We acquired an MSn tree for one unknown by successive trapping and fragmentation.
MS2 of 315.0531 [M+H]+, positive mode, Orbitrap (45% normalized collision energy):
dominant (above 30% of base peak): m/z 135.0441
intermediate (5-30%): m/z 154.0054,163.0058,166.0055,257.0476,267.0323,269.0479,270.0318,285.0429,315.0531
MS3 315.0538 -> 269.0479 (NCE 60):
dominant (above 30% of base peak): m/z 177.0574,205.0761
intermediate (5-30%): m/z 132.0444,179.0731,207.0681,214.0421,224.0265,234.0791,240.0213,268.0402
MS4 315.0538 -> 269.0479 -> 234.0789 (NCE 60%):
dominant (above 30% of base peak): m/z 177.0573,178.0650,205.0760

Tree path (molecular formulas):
C16H12ClN2O3+ -(CH2O2)-> C15H10ClN2O+ -(Cl)-> C15H10N2O+
- Determine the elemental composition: C16H11ClN2O3
- What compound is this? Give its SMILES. O=c1[nH]c(Cc2cccc3c2OCO3)nc2cc(Cl)ccc12
